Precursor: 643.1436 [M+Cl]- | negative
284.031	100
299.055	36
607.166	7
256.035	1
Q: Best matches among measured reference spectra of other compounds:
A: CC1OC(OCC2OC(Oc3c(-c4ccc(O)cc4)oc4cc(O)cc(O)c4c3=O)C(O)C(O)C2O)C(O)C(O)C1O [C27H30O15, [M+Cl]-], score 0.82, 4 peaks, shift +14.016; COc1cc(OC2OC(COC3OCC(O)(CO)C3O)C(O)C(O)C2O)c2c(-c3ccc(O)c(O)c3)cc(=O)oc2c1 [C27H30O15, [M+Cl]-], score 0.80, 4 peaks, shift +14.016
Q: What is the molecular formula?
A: C28H32O15
Q: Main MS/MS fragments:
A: 607.166 C28H31O15-
Q: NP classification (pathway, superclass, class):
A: Shikimates and Phenylpropanoids > Flavonoids > Flavones
Q: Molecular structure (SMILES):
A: COc1ccc(-c2cc(=O)c3c(O)cc(OC4OC(COC5OC(C)C(O)C(O)C5O)C(O)C(O)C4O)cc3o2)cc1O
Q: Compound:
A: diosmin
Q: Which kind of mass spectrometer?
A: Orbitrap ID-X
Q: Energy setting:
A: NCE 15/20/60 merged
